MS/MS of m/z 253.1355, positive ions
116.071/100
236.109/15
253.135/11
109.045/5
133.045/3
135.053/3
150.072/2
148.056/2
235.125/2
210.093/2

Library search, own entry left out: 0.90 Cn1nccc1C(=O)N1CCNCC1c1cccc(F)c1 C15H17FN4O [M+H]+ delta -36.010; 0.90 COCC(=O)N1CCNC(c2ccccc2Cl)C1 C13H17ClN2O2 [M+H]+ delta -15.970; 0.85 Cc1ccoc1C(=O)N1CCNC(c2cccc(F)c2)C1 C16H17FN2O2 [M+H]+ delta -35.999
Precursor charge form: [M+H]+
Predicted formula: C13H17FN2O2
Major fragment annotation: 236.109 C13H15FNO2+; 116.071 C5H10NO2+; 109.045 C7H6F+
Are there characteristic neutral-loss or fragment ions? 109.045 = fluorobenzyl
Structure, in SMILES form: COCC(=O)N1CCNC(c2cccc(F)c2)C1
Best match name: 1-[3-(3-fluorophenyl)piperazin-1-yl]-2-methoxyethan-1-one
Which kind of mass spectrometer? Bruker timsTOF Pro 2
Which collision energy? 20/40/60 eV combined
